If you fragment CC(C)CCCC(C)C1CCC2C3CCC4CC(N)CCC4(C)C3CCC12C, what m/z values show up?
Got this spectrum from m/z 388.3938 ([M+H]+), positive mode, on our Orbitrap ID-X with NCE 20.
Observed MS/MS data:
(81.0697,12)
(83.0853,11)
(85.1009,11)
(95.0854,14)
(97.1011,8)
(109.1011,13)
(111.1168,14)
(123.1167,8)
(137.1325,8)
(149.1326,23)
(151.1486,10)
(163.1481,14)
(177.1639,10)
(203.1804,10)
(371.3683,15)
(388.3954,100)
